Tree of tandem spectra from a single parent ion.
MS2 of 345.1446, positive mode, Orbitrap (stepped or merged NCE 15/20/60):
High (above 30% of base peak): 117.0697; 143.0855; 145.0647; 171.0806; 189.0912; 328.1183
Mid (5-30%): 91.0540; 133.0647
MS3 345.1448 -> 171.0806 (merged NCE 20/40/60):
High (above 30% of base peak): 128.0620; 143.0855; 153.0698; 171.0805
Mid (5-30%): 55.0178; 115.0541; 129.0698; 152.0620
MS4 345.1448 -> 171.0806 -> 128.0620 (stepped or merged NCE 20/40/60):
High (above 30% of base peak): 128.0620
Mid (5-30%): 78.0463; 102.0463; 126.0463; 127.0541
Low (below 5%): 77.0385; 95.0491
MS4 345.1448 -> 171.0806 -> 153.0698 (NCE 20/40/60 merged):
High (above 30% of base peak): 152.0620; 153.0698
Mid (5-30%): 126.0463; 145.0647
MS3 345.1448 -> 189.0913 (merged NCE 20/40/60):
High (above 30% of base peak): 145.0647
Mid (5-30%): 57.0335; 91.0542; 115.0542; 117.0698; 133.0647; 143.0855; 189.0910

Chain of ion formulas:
C18H21N2O5+ -(C6H10N2O4)-> C12H11O+ -(C2H3O)-> C10H8+
C18H21N2O5+ -(C6H10N2O4)-> C12H11O+ -(H2O)-> C12H9+
C18H21N2O5+ -(C6H8N2O3)-> C12H13O2+
adduct	[M+NH4]+
formula	C18H17NO5
smiles	O=C1OC(COc2ccccc2[N+](=O)[O-])CC1Cc1ccccc1
name	3BDO
